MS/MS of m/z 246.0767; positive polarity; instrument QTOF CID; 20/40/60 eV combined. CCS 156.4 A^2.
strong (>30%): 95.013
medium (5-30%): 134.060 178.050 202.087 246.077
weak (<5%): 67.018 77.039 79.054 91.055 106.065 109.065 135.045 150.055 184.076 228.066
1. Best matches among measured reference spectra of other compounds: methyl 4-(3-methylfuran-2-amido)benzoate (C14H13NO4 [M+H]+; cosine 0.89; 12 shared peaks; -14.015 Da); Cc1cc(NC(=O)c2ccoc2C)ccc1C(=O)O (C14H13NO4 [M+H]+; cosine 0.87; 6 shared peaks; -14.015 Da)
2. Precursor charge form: [M+H]+
3. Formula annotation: C13H11NO4
4. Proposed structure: Cc1cc(NC(=O)c2ccoc2)ccc1C(=O)O
